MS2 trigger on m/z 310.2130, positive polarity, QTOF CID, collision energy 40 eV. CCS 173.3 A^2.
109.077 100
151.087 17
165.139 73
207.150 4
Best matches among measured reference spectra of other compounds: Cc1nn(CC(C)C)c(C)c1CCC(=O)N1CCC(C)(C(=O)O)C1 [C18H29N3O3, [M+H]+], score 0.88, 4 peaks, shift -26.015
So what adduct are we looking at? [M+H]+
Candidate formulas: C16H27N3O3 (+1.6 ppm), C11H28ClN7O (+4.3 ppm), C14H24FN7 (-6.5 ppm), C16H27F4N (-7.2 ppm); 14 CHNOPSFCl formulas within 10 ppm
Deduce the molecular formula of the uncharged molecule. C16H27N3O3
Which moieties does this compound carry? carboxylic acid, amide, pyrazole
Structure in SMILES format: Cc1nn(CC(C)C)c(C)c1CCC(=O)NC(C)CC(=O)O
